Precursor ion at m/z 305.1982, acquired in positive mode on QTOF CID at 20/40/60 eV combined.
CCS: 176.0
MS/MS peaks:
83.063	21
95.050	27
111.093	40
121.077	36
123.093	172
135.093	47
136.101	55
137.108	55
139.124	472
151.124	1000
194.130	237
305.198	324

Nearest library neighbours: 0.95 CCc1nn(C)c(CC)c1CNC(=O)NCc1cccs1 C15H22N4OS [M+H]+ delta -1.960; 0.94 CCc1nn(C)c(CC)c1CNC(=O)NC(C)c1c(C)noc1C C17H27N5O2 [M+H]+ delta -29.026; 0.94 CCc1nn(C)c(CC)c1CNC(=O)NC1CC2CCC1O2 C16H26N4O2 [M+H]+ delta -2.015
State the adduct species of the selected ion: [M+H]+
Give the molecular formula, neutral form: C16H24N4O2
Precursor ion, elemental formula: C16H25N4O2+
What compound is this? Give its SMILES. CCc1nn(C)c(CC)c1CNC(=O)NCc1ccoc1C
